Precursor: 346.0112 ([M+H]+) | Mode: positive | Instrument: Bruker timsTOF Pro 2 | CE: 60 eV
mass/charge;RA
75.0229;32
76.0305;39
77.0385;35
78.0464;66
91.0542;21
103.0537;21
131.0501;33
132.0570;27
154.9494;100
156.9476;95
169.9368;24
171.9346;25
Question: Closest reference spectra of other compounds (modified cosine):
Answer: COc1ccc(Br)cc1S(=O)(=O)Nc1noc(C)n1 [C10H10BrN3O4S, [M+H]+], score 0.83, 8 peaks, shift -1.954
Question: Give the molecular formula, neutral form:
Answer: C13H16BrNO3S
Question: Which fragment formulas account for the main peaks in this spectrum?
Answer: 154.9494 C6H4Br+; 78.0464 C6H6+; 76.0305 C6H4+
Question: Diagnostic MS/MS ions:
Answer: 77.0385 = phenyl
Question: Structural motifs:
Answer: methoxy; sulfonamide; benzene ring; aryl bromide
Question: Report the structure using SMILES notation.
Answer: C=CCN(CC=C)S(=O)(=O)c1cc(Br)ccc1OC
